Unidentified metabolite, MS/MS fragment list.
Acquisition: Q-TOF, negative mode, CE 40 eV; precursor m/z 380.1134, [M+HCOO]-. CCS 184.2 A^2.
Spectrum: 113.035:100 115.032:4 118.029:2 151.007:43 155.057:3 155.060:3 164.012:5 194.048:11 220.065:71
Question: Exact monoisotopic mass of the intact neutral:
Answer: 335.1149
Question: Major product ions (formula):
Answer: 220.065 C11H11ClN3-; 194.048 C9H9ClN3-; 151.007 C7H4ClN2-; 113.035 C4H5N2O2-
Question: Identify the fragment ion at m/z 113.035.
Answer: C4H5N2O2-
Question: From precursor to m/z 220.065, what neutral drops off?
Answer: C5H8N2O4
Question: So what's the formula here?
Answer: C15H18ClN5O2
Question: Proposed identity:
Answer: 1-{2-[4-(2-chloro-4-cyanophenyl)piperazin-1-yl]-2-oxoethyl}-3-methylurea
Question: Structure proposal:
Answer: CNC(=O)NCC(=O)N1CCN(c2ccc(C#N)cc2Cl)CC1
